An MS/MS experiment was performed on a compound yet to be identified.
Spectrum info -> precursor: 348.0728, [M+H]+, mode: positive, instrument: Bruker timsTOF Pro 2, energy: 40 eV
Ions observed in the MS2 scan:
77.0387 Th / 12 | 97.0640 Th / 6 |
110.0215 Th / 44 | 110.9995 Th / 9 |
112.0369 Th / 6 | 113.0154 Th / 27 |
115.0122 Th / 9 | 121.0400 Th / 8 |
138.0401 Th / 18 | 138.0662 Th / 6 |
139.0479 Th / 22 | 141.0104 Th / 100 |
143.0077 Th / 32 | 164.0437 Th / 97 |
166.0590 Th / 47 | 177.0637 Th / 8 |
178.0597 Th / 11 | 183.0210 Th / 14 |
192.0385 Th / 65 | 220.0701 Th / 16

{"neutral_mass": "347.0648", "precursor_ion": "C14H14ClF3N3O2+", "fragments": "183.0210 C9H8ClO2+, 166.0590 C5H7F3N3+, 164.0437 C5H5F3N3+, 141.0104 C7H6ClO+, 113.0154 C6H6Cl+", "diagnostic_ions": "77.0387 = phenyl", "formula": "C14H13ClF3N3O2", "rdbe": "8", "groups": "amide; benzene ring; pyrazole; trifluoromethyl; aryl chloride", "smiles": "O=C(CCOc1ccccc1Cl)Nc1cnn(CC(F)(F)F)c1", "name": "3-(2-chlorophenoxy)-N-[1-(2,2,2-trifluoroethyl)-1H-pyrazol-4-yl]propanamide"}
